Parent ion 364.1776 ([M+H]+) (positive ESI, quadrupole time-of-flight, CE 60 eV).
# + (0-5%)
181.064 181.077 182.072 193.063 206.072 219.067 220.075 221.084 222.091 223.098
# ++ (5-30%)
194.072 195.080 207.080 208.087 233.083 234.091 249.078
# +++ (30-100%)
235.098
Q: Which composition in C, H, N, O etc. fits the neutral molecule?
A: C20H21N5O2
Q: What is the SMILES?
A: Cc1cc(NCC2(C(N)=O)CCOCC2)n2c(nc3ccccc32)c1C#N
